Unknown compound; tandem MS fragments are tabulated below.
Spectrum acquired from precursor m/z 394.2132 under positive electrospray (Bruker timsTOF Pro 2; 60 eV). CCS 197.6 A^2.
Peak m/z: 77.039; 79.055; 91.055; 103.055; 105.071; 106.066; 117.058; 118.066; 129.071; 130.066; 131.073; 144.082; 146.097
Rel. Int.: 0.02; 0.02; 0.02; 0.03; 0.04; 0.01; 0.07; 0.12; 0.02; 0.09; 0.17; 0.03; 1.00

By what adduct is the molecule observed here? [M+H]+. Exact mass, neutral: 393.2052. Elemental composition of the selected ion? C23H28N3O3+. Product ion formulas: 146.097 C10H12N+, 131.073 C9H9N+, 130.066 C9H8N+, 118.066 C8H8N+, 117.058 C8H7N+. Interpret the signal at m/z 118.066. C8H8N+. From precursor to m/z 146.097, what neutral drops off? C13H16N2O3. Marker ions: 91.055 = benzyl/tropylium; 77.039 = phenyl. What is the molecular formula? C23H27N3O3. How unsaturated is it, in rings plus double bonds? 12. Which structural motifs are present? amide; aniline nitrogen; benzene ring; morpholine. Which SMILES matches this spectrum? Cc1c(NC(=O)C(C)N2CCc3ccccc32)cccc1C(=O)N1CCOCC1. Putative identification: 2-(2,3-dihydro-1H-indol-1-yl)-N-[2-methyl-3-(morpholine-4-carbonyl)phenyl]propanamide.
